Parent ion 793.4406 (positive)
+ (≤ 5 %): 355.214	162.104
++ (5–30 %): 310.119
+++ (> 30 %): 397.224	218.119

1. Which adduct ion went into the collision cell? [2M+H]+
2. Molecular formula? C22H28N4O3
3. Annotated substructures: amide; benzene ring; pyrrolidine
4. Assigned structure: CC(C)(C)CNC(=O)c1ccc(C(=O)N2CCC3CCC32c2nnc(C)o2)cc1
5. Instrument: Bruker timsTOF Pro 2
6. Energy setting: 20/40/60 eV combined
7. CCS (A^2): 287.9
